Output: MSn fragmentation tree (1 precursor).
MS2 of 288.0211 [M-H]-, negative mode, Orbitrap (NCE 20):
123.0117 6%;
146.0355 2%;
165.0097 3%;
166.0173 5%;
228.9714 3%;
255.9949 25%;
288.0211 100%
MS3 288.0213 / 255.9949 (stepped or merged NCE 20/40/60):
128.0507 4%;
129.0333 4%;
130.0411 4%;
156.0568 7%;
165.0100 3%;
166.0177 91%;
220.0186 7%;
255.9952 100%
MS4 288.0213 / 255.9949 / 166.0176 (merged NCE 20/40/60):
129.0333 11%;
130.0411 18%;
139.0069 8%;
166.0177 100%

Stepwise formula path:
C10H11ClN3O3S-, minus CH4O gives C9H7ClN3O2S-, minus C2H2O2S gives C7H5ClN3-
1. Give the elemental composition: C10H12ClN3O3S
2. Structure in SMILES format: COCCS(=O)(=O)Nc1ccc2[nH]ncc2c1Cl
